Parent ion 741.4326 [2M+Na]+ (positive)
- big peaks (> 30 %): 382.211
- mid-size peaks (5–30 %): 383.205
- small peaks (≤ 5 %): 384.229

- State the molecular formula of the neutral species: C20H29N3O3
- Rings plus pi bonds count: 8
- Which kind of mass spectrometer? Bruker timsTOF Pro 2
- Energy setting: 60 eV
- Collision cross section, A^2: 281.2
